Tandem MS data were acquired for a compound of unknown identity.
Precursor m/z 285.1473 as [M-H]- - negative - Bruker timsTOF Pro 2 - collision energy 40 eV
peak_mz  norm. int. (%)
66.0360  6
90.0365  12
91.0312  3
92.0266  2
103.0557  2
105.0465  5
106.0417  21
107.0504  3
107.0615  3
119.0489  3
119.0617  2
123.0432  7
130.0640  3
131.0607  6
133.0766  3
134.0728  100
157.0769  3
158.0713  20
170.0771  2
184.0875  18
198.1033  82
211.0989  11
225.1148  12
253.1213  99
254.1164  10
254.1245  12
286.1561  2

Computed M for [M-H]-: 285.1473 + 1.0073 = 286.1546
Neutral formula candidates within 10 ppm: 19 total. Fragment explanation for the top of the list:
C14H18N6O +1.3 ppm, 93%
C11H19FN6O2 -2.7 ppm, 87%
C12H23N4O2P -4.5 ppm, 66%
C13H22N2O5 +6.0 ppm, 92%
C18H22O3 -8.1 ppm, 73%
Result: C14H18N6O explains the most MS/MS signal at +1.3 ppm, RDBE 9.
The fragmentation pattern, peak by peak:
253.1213 C13H13N6-, loss of methanol (CH4O)
198.1033 C12H12N3-, loss of C2H5N3O
184.0875 C11H10N3-, loss of C3H7N3O
158.0713 C9H8N3-, loss of C5H9N3O
134.0728 C7H8N3-, loss of C7H9N3O
131.0607 C8H7N2-, loss of C6H10N4O
106.0417 C5H4N3-, loss of C9H13N3O
90.0365 C6H4N-, loss of C8H13N5O
66.0360 C4H4N-, loss of C10H13N5O
Pieces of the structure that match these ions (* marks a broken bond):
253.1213 *C1CN(c2ccnc(C3CC3)n2)CC1c1c[nH]nn1
184.0875 *C1CN(c2ccnc(C3CC3)n2)CC1*
158.0713 *CN(C*)c1ccnc(C2CC2)n1
134.0728 *N(*)c1ccnc(C2CC2)n1
With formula C14H18N6O, the structure that explains the spectrum is c1(C2CN(c3ccnc(C4CC4)n3)CC2OC)c[nH]nn1.
